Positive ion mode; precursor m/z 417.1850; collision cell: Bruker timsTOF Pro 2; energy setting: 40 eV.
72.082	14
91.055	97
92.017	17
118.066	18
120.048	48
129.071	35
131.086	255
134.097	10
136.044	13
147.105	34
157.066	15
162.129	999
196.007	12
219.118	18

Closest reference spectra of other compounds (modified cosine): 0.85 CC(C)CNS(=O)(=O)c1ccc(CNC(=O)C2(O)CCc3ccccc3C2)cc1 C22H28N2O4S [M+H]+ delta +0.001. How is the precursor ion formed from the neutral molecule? [M+H]+. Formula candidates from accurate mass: C22H28N2O4S (+1.8 ppm), C19H30Cl2N4O2 (+7.5 ppm), C25H22F2N4 (-8.5 ppm), C17H26ClFN6O3 (+9.2 ppm); 136 CHNOPSFCl formulas within 10 ppm. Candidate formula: C22H28N2O4S. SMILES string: CCN(CC)S(=O)(=O)c1ccc(CNC(=O)C2(O)CCc3ccccc3C2)cc1.
